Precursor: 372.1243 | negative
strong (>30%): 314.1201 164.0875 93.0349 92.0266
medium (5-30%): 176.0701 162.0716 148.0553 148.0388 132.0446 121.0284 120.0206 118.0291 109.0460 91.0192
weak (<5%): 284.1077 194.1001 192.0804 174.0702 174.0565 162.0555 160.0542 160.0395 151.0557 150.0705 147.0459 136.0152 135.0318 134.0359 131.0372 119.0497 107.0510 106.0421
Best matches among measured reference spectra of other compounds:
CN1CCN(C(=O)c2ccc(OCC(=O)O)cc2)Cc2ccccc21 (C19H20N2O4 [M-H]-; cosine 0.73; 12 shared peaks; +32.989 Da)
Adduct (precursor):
[M-H]-
Formulas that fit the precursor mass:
C18H22F3NO2S (-2.0 ppm), C20H20FNO5 (-2.6 ppm), C12H19N7O7 (-8.1 ppm); 93 CHNOPSFCl formulas within 10 ppm
Formula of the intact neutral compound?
C20H20FNO5
Peak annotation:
314.1201 C18H17FNO3-, 164.0875 C10H11FN-, 132.0446 C8H6NO-, 121.0284 C7H5O2-, 120.0206 C7H4O2-, 109.0460 C7H6F-, 93.0349 C6H5O-, 92.0266 C6H4O-
Can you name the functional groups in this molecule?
carboxylic acid; amide; benzene ring; morpholine; aryl fluoride
Chemical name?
2-{4-[2-(4-fluoro-3-methylphenyl)morpholine-4-carbonyl]phenoxy}acetic acid
Give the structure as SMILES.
Cc1cc(C2CN(C(=O)c3ccc(OCC(=O)O)cc3)CCO2)ccc1F
Instrument:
Bruker timsTOF Pro 2
Collision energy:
60 eV
Collision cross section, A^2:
186.9
